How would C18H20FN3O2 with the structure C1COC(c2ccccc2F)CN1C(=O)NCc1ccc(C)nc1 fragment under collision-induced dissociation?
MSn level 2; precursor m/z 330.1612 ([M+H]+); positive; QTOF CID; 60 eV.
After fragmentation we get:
92.050   5 | 94.066   3 | 106.066   19 | 107.074   100 | 149.071   96
CCS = 182.6
